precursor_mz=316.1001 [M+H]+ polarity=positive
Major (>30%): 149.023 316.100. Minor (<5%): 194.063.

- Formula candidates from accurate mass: C17H17NO3S (-0.3 ppm), C11H16F3NO6 (-0.5 ppm), C11H23Cl2N3OS (-3.4 ppm); 25 CHNOPSFCl formulas within 5 ppm
- What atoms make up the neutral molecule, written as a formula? C17H17NO3S
- Assign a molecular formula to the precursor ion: C17H18NO3S+
- Suggested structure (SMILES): C1CC(c2cccs2)CCN1C(=O)c1ccc2c(c1)OCO2
- Instrument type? Orbitrap ID-X
- Collision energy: 20% (normalized)
